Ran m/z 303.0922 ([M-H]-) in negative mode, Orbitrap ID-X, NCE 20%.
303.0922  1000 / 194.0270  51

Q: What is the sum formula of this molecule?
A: C14H16N4O2S
Q: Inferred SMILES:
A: COC(=O)c1cc2cc(CNCCn3ccnc3)sc2[nH]1
